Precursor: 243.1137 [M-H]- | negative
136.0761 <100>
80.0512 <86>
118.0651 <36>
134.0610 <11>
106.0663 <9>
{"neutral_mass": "244.1212", "candidate_formulas": "C14H16N2O2 (-0.8 ppm), C11H20ClF3 (+1.7 ppm), C9H19F3N2S (-4.6 ppm), C7H13FN8O (+5.5 ppm); 12 CHNOPSFCl formulas within 10 ppm", "formula": "C14H16N2O2", "smiles": "Cc1[nH]ccc1C(=O)Nc1ccc(CCO)cc1", "name": "N-[4-(2-hydroxyethyl)phenyl]-2-methyl-1H-pyrrole-3-carboxamide", "instrument": "Bruker timsTOF Pro 2", "collision_energy": "40 eV", "ccs": "163.5"}
